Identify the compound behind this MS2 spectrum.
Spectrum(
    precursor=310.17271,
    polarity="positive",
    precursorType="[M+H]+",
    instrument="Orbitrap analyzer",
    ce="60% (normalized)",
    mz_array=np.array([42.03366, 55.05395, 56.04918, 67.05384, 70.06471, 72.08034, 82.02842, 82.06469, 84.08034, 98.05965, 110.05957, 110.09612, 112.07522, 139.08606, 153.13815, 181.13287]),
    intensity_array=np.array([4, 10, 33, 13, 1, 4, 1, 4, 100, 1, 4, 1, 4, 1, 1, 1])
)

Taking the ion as [M+H]+, the neutral mass is 310.17271 - 1.0073 = 309.1654 Da.
formula_candidates=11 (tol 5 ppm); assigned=C16H21F2N3O; error=+0.5 ppm; rdbe=7
Peak-by-peak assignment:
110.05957 C6H8NO+, loss of C10H14F2N2
84.08034 C5H10N+, loss of C11H12F2N2O; tetrahydropyridinium (piperidine type)
67.05384 C5H7+, loss of C11H15F2N3O
56.04918 C3H6N+, loss of C13H16F2N2O
55.05395 C4H7+, loss of C12H15F2N3O
Give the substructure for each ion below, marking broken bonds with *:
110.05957 *C(=O)N1CCCC(*)C1
55.05395 *CCCC*
Identified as c1(F)ccc(F)c(NC(=O)N2CCCC(N3CCCC3)C2)c1 (molecular formula C16H21F2N3O).
